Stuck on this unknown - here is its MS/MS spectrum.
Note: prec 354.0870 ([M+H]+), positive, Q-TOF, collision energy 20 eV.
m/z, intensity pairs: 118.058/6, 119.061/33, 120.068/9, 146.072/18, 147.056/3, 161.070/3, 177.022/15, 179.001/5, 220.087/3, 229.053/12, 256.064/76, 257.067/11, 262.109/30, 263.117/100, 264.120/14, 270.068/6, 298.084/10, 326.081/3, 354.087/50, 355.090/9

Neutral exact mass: 353.0792
Note: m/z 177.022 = C9H6ClN2+
Write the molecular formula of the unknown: C16H12ClN7O
Please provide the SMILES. Clc1ccc(-c2noc(Cn3nnnc3Cc3ccccn3)n2)cc1
